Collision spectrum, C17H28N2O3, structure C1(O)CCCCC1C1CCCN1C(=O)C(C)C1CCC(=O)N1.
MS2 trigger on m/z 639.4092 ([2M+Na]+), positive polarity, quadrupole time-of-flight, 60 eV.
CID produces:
big peaks [above 30% of base peak]: 331.200
Collision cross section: 242.4
